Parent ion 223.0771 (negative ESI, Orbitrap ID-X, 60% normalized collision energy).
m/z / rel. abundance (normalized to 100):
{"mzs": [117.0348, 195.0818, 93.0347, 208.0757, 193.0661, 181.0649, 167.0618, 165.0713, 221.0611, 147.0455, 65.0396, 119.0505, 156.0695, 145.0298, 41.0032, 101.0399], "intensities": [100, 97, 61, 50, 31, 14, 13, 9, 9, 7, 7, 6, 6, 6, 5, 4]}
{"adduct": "[M-H]-", "formula": "C15H12O2", "class": "Phenylpropanoids and polyketides / Linear 1,3-diarylpropanoids", "smiles": "O=C(C=Cc1ccccc1)c1ccccc1O", "name": "2'-Hydroxychalcone", "reported_from": "Cryptocarya concinna"}
